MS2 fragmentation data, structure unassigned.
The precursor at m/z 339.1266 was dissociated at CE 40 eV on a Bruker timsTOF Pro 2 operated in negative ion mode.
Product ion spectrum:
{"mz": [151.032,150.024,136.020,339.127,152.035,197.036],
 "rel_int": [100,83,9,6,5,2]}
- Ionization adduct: [M-H]-
- Neutral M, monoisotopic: 340.1336
- Proposed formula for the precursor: C18H16FN4O2-
- Annotated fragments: 151.032 C7H4FN2O-, 150.024 C7H3FN2O-, 136.020 C7H3FNO-
- Any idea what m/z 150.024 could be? C7H3FN2O-
- Which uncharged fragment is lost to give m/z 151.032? C11H12N2O
- Composition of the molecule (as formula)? C18H17FN4O2
- Total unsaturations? 12
- Which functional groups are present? lactam, aniline nitrogen, benzene ring, pyridine, aryl fluoride
- Connectivity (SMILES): c1(F)ccc2oc(NCC3CC(=O)N(C)C3c3cccnc3)nc2c1
